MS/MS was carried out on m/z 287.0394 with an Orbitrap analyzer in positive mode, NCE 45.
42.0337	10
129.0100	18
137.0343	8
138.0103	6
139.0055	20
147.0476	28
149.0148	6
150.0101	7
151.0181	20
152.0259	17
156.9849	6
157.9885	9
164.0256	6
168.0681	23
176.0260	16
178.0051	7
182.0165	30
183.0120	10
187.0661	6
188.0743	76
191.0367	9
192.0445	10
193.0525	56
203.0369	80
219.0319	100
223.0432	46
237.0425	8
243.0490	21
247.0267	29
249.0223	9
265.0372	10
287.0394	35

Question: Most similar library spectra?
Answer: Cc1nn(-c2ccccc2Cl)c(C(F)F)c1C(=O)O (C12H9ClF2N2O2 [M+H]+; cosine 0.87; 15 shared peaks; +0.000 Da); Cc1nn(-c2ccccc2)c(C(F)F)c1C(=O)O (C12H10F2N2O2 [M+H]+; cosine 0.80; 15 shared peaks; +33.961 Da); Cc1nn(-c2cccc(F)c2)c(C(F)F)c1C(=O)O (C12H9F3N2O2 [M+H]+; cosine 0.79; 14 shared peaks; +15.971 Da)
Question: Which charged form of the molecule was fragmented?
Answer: [M+H]+
Question: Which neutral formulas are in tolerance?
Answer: C12H9ClF2N2O2 (+0.2 ppm), C11H10O9 (-1.3 ppm), C10H5F3N4O3 (+2.6 ppm), C8H7F5N4S (+3.4 ppm); 25 CHNOPSFCl formulas within 5 ppm
Question: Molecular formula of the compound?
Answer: C12H9ClF2N2O2
Question: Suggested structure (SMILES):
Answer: Cc1nn(-c2cccc(Cl)c2)c(C(F)F)c1C(=O)O
